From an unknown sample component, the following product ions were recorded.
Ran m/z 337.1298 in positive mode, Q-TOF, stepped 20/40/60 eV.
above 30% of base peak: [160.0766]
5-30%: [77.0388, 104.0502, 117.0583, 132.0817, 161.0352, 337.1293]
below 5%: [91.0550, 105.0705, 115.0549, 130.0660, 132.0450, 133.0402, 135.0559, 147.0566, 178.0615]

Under [M+H]+, neutral M equals 337.1298 - 1.0073 = 336.1225 Da.
At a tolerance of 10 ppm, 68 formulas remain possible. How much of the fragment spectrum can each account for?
C18H16N4O3 +0.8 ppm, 100%
C15H17FN4O4 -2.6 ppm, 100%
C13H17ClN8O +3.4 ppm, 100%
Candidate C18H16N4O3 preferred (+0.8 ppm, RDBE 13); candidates such as C15H17FN4O4 achieve the same coverage only with more heteroatom kinds.
Fragments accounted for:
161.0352 C8H5N2O2+, loss of C10H12N2O
160.0766 C10H10NO+, loss of C8H7N3O2
132.0817 C9H10N+, loss of C9H7N3O3
117.0583 C8H7N+, loss of C10H10N3O3
115.0549 C9H7+, loss of C9H10N4O3
104.0502 C7H6N+, loss of C11H11N3O3
77.0388 C6H5+, loss of C12H12N4O3; phenyl
Our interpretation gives 2-oxo-N-(5-oxo-1-phenylpyrrolidin-3-yl)-2,3-dihydro-1H-1,3-benzodiazole-5-carboxamide (C18H16N4O3): c1cccc(N2CC(NC(=O)c3ccc4[nH]c(=O)[nH]c4c3)CC2=O)c1
